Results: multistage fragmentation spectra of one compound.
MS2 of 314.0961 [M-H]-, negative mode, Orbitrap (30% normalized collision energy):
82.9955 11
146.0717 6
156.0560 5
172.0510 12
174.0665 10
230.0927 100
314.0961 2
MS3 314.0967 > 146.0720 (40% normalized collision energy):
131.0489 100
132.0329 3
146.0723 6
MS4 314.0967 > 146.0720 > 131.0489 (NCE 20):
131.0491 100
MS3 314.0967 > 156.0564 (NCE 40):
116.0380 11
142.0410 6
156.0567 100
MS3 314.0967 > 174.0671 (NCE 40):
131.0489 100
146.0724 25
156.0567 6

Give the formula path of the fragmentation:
C16H16N3O2S- -(C8H8O2S)-> C8H8N3- -(CH3)-> C7H5N3-
C16H16N3O2S- -(C7H10O2S)-> C9H6N3-
C16H16N3O2S- -(C7H8OS)-> C9H8N3O-
Formula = C16H17N3O2S
Smiles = O=C(Cn1c(NCCCO)nc2ccccc21)c1cccs1
